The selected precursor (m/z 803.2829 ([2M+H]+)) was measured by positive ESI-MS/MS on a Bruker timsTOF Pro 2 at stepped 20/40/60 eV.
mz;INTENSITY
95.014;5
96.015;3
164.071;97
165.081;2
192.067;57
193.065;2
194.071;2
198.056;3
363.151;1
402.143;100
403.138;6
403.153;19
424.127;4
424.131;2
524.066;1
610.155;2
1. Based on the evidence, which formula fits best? C23H19N3O4
2. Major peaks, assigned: 402.143 C23H20N3O4+, 192.067 C10H10NO3+, 164.071 C9H10NO2+
3. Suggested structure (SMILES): c1ccc2nc(-c3ccc(NC(=O)C4CCCN4C(=O)c4ccco4)cc3)oc2c1
4. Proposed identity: (2S)-N-[4-(1,3-benzoxazol-2-yl)phenyl]-1-(furan-2-carbonyl)pyrrolidine-2-carboxamide
